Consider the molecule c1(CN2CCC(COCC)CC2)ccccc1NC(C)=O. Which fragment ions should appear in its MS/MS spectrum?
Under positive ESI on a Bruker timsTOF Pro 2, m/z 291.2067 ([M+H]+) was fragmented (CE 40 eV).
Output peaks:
Mass|norm. int.
98.097|16
106.066|100
130.066|8
144.139|6
148.077|48
Collision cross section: 171.3
